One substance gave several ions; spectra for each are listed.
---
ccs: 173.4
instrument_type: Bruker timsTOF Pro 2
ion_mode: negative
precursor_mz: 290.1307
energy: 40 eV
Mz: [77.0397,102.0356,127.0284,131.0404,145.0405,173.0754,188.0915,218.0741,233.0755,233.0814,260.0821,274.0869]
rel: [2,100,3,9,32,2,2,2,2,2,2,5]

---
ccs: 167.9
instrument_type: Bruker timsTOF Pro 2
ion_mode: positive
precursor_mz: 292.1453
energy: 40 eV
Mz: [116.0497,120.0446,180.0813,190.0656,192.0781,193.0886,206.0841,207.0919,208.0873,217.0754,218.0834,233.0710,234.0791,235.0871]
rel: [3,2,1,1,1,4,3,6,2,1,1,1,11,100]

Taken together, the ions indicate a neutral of 291.1380 from 290.1307 as [M-H]-, 291.1380 from 292.1453 as [M+H]+.
Which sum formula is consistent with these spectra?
C18H17N3O
Formula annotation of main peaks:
from the [M-H]- precursor, 145.0405 C8H5N2O-, 127.0284 C8H3N2-, 102.0356 C7H4N-
Identify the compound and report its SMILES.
N#Cc1ccccc1CNc1ccccc1C(=O)NC1CC1
